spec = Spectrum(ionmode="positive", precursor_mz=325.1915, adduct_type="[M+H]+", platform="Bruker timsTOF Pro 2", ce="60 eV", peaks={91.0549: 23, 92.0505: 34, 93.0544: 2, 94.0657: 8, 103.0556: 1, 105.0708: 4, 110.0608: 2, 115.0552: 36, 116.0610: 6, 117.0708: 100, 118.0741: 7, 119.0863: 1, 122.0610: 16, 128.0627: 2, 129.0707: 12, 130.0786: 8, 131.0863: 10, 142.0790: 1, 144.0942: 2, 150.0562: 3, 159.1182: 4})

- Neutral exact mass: 324.1838
- Which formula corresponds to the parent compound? C20H24N2O2
- Candidate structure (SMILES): Cc1cccn(CC(=O)NC2c3ccccc3CCC2(C)C)c1=O
